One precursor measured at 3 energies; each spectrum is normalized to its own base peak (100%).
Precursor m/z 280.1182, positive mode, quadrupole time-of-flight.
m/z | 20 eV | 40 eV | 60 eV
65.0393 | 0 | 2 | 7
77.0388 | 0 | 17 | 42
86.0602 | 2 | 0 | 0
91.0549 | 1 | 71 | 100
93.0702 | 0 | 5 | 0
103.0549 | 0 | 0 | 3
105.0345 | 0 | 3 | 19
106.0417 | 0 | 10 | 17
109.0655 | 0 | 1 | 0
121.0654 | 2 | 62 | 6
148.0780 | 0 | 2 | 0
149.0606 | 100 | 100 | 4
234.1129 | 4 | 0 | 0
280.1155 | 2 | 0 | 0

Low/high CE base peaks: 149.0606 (C9H9O2+) / 91.0549 (C7H7+).
Question: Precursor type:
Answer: [M+H]+
Question: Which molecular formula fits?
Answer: C14H17NO5
Question: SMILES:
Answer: COc1cc(C(=O)NC2CCOC2C(=O)O)ccc1C
